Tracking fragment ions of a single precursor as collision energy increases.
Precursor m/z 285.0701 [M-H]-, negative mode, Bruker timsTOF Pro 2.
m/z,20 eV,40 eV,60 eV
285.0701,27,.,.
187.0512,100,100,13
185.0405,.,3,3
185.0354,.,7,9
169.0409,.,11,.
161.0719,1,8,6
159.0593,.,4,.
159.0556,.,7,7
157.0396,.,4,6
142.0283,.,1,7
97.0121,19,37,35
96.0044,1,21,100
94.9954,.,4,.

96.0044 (C5H4S-) becomes the base peak at high energy, while 187.0512 (C10H7N2O2-) holds that role at low energy.
Formula	C15H14N2O2S
Smiles	O=C(Cc1cccs1)Nc1ccc2c(c1)CCC(=O)N2
